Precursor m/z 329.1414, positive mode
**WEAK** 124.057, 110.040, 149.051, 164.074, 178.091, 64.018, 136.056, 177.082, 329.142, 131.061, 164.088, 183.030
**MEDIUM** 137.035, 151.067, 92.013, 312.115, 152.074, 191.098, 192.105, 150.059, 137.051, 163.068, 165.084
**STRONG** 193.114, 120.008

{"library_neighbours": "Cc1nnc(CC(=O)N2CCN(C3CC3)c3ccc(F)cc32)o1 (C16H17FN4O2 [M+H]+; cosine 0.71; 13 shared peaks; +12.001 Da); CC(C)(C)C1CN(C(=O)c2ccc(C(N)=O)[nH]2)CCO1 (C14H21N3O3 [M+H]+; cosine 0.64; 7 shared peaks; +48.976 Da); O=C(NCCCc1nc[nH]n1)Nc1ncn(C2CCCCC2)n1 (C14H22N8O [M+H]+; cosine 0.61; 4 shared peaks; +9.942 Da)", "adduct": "[M+H]+", "candidate_formulas": "C17H17FN4O2 (+1.7 ppm), C13H22F2O7 (+2.3 ppm), C17H20N4OS (-5.1 ppm), C12H20N6O3S (+7.2 ppm), C13H23ClF2N2O3 (-7.3 ppm); 51 CHNOPSFCl formulas within 10 ppm", "formula": "C17H17FN4O2", "smiles": "NC(=O)c1ccc(C(=O)N2CCN(C3CC3)c3ccc(F)cc32)[nH]1", "name": "5-(4-cyclopropyl-7-fluoro-1,2,3,4-tetrahydroquinoxaline-1-carbonyl)-1H-pyrrole-2-carboxamide", "instrument": "Bruker timsTOF Pro 2", "collision_energy": "20/40/60 eV combined", "ccs": "175.4"}
